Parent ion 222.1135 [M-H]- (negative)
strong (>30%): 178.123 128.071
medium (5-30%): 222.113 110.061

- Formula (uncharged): C12H17NO3
- In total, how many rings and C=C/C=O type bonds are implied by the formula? 5
- Annotation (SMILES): O=C(O)C1CCCN(C(=O)C2CC=CC2)C1
- Which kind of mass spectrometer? Orbitrap ID-X
- Which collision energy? NCE 30
